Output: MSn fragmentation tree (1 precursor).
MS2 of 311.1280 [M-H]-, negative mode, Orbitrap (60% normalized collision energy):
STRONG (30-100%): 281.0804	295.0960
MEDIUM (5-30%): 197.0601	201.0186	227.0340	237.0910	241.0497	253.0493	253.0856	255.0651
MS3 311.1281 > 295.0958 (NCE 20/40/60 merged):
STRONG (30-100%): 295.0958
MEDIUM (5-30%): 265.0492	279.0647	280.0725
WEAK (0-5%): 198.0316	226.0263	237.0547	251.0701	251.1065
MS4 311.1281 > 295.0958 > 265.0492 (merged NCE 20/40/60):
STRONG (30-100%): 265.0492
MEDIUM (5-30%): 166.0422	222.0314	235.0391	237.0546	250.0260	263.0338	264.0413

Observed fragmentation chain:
C19H19O4- -(CH4)-> C18H15O4- -(C2H6)-> C16H9O4-
{"formula": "C19H20O4", "smiles": "C=CC(C)(C)c1c2c(c(O)c3ccc(=O)oc13)C=CC(C)(C)O2", "name": "nor-Dentatin", "main_family": "Rutaceae"}
